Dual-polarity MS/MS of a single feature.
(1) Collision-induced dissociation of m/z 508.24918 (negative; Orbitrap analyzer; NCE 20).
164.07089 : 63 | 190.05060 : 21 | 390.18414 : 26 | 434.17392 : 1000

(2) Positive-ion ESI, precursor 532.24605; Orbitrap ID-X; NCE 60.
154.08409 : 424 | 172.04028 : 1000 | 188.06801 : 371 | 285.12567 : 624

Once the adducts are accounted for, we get 509.2565 from 508.24918 as [M-H]-; 509.2568 from 532.24605 as [M+Na]+.
1. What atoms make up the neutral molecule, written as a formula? C25H39N3O6S
2. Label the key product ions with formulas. from the [M+Na]+ precursor, 188.06801 C9H11NNaO2+; 172.04028 C5H11NNaO2S+; 154.08409 C6H13NNaO2+
3. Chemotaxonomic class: Carboxylic acids and derivatives / Amino acids, peptides, and analogues
4. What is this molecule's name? Boc-Met-Leu-Phe-OH
5. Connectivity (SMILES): CSCCC(NC(=O)OC(C)(C)C)C(=O)NC(CC(C)C)C(=O)NC(Cc1ccccc1)C(=O)O
